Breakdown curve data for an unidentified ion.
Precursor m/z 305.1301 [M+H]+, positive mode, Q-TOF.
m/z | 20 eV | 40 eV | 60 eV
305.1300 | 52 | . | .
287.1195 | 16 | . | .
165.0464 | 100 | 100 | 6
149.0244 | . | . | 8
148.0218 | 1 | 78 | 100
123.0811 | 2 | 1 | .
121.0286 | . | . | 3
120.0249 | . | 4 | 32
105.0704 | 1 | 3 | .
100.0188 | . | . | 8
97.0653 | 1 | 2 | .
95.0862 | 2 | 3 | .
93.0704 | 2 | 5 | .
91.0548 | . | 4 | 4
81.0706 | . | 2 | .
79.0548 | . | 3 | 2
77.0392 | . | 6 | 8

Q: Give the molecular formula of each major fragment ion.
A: 287.1195 C16H16FN2O2+; 165.0464 C8H6FN2O+; 120.0249 C7H3FN+
Q: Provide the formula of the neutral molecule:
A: C16H17FN2O3
Q: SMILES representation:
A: N#Cc1c(F)cccc1C(=O)NC1CC(O)C12CCOCC2
